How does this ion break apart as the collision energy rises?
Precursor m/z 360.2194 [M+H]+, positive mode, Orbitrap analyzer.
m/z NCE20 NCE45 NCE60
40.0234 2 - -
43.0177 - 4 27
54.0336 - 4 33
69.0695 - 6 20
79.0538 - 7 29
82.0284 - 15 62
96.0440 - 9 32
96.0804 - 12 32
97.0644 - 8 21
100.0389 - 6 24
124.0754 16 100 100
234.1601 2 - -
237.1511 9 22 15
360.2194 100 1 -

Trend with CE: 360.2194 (C19H27FN5O+) dominant early, 124.0754 (C7H10NO+) dominant late.
- Molecular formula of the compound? C19H26FN5O
- Enter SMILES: CCc1ncnc(N2CC3CN(Cc4ncoc4C(C)C)CC3C2)c1F
